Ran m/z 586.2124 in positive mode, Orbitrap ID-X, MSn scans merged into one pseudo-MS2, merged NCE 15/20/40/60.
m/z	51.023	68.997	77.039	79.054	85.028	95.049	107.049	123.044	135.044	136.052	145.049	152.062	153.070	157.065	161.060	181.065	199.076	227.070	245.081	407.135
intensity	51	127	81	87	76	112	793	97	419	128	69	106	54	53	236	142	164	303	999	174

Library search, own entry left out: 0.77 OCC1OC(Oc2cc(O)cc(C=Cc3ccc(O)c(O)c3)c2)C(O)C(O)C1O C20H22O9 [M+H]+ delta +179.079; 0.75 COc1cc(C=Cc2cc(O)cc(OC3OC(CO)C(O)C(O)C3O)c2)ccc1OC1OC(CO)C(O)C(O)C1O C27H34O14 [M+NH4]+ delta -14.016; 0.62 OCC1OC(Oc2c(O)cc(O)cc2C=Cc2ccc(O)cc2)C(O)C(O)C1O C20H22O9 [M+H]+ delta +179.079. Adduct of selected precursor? [M+NH4]+. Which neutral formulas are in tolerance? C26H37ClF3O4PS (-0.9 ppm), C26H32O14 (-1.1 ppm), C19H30ClFN8O9 (-4.0 ppm); 338 CHNOPSFCl formulas within 5 ppm. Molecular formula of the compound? C26H32O14. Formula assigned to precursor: C26H36NO14+. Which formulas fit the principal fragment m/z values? 407.135 C20H23O9+; 245.081 C14H13O4+; 227.070 C14H11O3+; 199.076 C13H11O2+; 181.065 C13H9O+; 161.060 C10H9O2+; 135.044 C8H7O2+; 107.049 C7H7O+. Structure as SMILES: OCC1OC(Oc2cc(O)cc(C=Cc3ccc(OC4OC(CO)C(O)C(O)C4O)cc3O)c2)C(O)C(O)C1O. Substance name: Mulberroside A.
